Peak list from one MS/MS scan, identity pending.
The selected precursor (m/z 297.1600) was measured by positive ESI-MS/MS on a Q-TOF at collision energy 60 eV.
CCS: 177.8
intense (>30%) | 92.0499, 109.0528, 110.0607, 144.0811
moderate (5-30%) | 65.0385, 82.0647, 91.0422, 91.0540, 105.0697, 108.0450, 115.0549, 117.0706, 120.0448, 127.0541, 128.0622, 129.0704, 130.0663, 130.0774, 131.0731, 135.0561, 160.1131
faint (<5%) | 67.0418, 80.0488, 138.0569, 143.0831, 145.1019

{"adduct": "[M+H]+", "precursor_ion": "C18H21N2O2+", "fragments": "144.0811 C10H10N+; 130.0663 C9H8N+; 128.0622 C10H8+; 110.0607 C6H8NO+; 109.0528 C6H7NO+; 92.0499 C6H6N+; 91.0540 C7H7+; 65.0385 C5H5+", "diagnostic_ions": "91.0540 = benzyl/tropylium", "formula": "C18H20N2O2", "rdbe": "10", "groups": "amide; benzene ring; pyridine", "smiles": "O=C(c1cc(C)nc(O)c1)N1Cc2ccccc2C(C)(C)C1"}
